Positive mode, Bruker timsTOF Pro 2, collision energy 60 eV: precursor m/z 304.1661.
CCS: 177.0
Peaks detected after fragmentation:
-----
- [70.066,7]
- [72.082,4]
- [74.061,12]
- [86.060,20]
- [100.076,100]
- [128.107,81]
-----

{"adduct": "[M+H]+", "formula": "C16H21N3O3", "smiles": "CCC1COCCN1Cc1nnc(-c2ccccc2OC)o1"}
